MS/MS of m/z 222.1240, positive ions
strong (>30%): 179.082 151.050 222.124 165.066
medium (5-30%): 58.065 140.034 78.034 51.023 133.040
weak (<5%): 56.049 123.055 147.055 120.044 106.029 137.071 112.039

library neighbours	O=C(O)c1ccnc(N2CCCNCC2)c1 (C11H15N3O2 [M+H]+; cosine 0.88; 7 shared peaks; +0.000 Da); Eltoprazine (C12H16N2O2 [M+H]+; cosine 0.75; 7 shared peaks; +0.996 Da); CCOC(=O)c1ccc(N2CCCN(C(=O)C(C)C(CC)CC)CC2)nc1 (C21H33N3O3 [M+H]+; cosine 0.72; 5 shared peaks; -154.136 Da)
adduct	[M+H]+
candidate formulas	C11H15N3O2 (+1.3 ppm), C8H16FN3O3 (-3.8 ppm)
formula	C11H15N3O2
precursor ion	C11H16N3O2+
fragments	179.082 C9H11N2O2+, 165.066 C8H9N2O2+, 151.050 C7H7N2O2+, 133.040 C7H5N2O+, 78.034 C5H4N+, 58.065 C3H8N+, 56.049 C3H6N+, 51.023 C4H3+
smiles	O=C(O)c1ccc(N2CCCNCC2)nc1
instrument	Orbitrap ID-X, MSn scans merged into one pseudo-MS2
collision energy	NCE 20/30/40/60 merged
